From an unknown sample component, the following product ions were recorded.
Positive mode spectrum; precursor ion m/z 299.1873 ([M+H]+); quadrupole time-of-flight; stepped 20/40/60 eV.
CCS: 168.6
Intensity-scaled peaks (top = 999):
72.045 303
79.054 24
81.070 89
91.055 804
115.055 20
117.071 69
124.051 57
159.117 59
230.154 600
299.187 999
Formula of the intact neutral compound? C17H22N4O. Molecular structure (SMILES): O=C(CCn1cncn1)NCC1(c2ccccc2)CCCC1.
